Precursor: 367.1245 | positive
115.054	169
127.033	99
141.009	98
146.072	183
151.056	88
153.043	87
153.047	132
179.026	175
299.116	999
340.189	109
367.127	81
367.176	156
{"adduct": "[M+Na]+", "neutral_mass": "344.1348", "formula": "C16H19F3N2O3", "precursor_ion": "C16H19F3N2NaO3+", "fragments": "299.116 C15H17FN2NaO2+; 141.009 C5H2FN2O2+; 115.054 C9H7+", "smiles": "O1CCN(C(=O)NC2CCC(OC(F)F)C2)Cc2ccc(F)cc21", "instrument": "Bruker timsTOF Pro 2", "collision_energy": "20/40/60 eV combined", "ccs": "179.7"}
